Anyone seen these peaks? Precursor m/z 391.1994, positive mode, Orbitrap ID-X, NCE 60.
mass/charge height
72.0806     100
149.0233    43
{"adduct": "[M+Na]+", "candidate_formulas": "C22H28N2O3 (+0.5 ppm), C20H30F2N2S (+1.1 ppm), C17H31F3N2OS (-2.0 ppm), C19H32ClF3O (+2.2 ppm), C15H25FN8O2 (+4.7 ppm); 22 CHNOPSFCl formulas within 5 ppm", "formula": "C22H28N2O3", "fragments": "72.0806 C4H10N+", "class": "Benzoic acids and derivatives", "name": "Methoxyfenozide", "smiles": "c1(OC)cccc(C(=O)NN(C(=O)c2cc(C)cc(C)c2)C(C)(C)C)c1C"}
